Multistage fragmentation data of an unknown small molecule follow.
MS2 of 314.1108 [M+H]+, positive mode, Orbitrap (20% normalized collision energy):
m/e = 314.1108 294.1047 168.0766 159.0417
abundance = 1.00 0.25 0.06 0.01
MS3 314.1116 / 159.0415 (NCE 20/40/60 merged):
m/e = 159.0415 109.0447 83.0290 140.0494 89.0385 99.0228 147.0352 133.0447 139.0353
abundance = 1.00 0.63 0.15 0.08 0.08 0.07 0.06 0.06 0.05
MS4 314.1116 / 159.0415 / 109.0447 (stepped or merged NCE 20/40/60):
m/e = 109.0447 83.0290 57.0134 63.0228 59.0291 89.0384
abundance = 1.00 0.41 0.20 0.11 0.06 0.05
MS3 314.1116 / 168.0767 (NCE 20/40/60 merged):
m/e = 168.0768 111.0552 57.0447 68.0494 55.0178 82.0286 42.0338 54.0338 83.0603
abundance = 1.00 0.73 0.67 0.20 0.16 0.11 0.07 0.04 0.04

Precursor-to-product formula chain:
C14H15F3N3O2+, minus C6H9N3O2 gives C8H6F3+, minus CF2 gives C7H6F+
C14H15F3N3O2+, minus C7H5F3 gives C7H10N3O2+
Q: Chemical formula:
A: C14H14F3N3O2
Q: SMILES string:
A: Cn1c(NCc2cccc(C(F)(F)F)c2)cc(=O)n(C)c1=O
